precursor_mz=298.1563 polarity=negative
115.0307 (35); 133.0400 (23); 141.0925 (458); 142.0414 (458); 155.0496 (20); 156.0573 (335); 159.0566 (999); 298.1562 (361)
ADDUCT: [M-H]-
CANDIDATE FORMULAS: C17H21N3O2 (+0.7 ppm), C11H27Cl2N5 (-2.6 ppm), C9H25N5O4S (+2.8 ppm), C12H22ClN7 (+3.5 ppm); 23 CHNOPSFCl formulas within 10 ppm
FORMULA: C17H21N3O2
PRECURSOR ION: C17H20N3O2-
FRAGMENTS: 156.0573 C9H6N3-, 142.0414 C8H4N3-, 115.0307 C7H3N2-
RDBE: 9
SMILES: CCC1(c2nc(-c3ccccc3NC(C)=O)no2)CCCC1
INSTRUMENT: Bruker timsTOF Pro 2
COLLISION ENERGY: 20/40/60 eV combined
CCS: 175.7
